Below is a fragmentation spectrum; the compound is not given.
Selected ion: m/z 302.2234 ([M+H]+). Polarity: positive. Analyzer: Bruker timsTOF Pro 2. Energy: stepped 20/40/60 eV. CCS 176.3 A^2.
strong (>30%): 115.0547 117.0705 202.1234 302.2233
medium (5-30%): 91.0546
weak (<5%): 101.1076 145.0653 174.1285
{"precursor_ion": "C18H28N3O+", "fragments": "202.1234 C13H16NO+, 145.0653 C10H9O+, 117.0705 C9H9+, 115.0547 C9H7+, 91.0546 C7H7+", "formula": "C18H27N3O", "smiles": "CC(CNC(=O)C1(c2ccccc2)CC1)N1CCN(C)CC1"}
